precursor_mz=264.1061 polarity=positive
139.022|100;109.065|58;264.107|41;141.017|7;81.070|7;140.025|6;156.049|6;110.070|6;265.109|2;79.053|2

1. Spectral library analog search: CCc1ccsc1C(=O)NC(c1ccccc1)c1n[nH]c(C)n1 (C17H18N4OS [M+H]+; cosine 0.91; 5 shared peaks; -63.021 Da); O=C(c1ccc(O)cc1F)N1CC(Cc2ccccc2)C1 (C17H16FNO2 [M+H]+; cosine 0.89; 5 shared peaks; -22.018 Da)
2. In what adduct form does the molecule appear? [M+H-H2O]+
3. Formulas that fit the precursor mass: C14H17ClFN3 (-0.4 ppm), C9H14F3N5O2 (-2.0 ppm), C14H19NO3S (+2.9 ppm), C12H21F2NS2 (+3.7 ppm), C10H19NO8 (-6.0 ppm); 20 CHNOPSFCl formulas within 10 ppm
4. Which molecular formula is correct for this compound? C14H19NO3S
5. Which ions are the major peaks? 139.022 C7H7OS+, 109.065 C7H9O+, 81.070 C6H9+
6. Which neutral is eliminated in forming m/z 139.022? C7H11NO
7. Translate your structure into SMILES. CCc1ccsc1C(=O)NC1CCCCC1C(=O)O
8. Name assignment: 2-(3-ethylthiophene-2-amido)cyclohexane-1-carboxylic acid
9. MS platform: Bruker timsTOF Pro 2
10. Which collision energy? 20 eV
11. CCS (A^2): 157.7
